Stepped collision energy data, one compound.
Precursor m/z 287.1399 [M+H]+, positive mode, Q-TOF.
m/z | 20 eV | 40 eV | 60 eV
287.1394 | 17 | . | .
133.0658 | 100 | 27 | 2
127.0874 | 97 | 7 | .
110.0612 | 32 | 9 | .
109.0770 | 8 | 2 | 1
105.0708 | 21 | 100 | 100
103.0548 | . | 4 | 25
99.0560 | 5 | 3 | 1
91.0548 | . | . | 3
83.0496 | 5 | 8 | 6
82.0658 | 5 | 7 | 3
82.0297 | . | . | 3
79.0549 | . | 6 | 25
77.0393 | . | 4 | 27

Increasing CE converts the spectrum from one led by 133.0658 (C9H9O+) to one led by 105.0708 (C8H9+).
1. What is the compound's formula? C16H18N2O3
2. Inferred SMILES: Cc1cccc2c1OC(c1nc(C3CCOCC3)no1)C2
